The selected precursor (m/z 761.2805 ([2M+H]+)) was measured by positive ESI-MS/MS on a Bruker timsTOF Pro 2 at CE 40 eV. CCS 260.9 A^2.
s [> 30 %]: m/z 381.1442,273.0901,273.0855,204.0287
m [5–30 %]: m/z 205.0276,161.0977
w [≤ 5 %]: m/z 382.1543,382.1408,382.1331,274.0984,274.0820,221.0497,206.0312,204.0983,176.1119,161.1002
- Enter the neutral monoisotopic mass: 380.1348
- What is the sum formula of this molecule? C19H19F3N2O3
- Suggested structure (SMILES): c1cc(C2CCCN2C(=O)c2ccc(OCC(F)(F)F)nc2)ccc1OC
